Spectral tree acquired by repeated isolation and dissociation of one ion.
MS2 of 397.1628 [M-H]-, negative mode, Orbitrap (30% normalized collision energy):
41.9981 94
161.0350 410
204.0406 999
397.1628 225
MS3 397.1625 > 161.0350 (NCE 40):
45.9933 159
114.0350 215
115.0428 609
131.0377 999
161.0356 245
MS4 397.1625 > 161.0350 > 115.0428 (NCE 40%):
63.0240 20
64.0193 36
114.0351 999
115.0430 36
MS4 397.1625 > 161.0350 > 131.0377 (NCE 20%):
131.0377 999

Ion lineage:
C19H21N6O4- -(C11H16N4O2)-> C8H5N2O2- -(NO2)-> C8H5N-
C19H21N6O4- -(C11H16N4O2)-> C8H5N2O2- -(NO)-> C8H5NO-
Elemental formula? C19H22N6O4
Propose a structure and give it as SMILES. Cc1[nH]ncc1CCCNC(=O)CCNC(=O)c1cc2cccc([N+](=O)[O-])c2[nH]1
